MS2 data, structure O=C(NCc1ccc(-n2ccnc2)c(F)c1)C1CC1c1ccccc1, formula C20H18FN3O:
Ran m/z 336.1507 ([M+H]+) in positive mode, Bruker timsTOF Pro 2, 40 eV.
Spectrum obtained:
strong (>30%): 176.0749 336.1515
medium (5-30%): 175.0670 190.0778 148.0559 162.0594
weak (<5%): 218.0726 192.0933
Ion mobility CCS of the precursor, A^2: 195.0
